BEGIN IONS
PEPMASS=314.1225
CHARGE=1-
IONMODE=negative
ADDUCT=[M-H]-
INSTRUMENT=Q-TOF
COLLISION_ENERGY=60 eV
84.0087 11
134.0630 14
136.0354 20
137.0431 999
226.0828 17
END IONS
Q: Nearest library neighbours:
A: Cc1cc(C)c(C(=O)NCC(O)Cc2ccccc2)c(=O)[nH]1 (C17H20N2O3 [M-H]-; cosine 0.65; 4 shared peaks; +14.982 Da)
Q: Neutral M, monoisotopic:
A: 315.1293
Q: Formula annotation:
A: C18H21NO2S
Q: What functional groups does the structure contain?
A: amide, alcohol, thioether, benzene ring
Q: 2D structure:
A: Cc1ccc(C)c(SCc2cccc(C(=O)NCCO)c2)c1
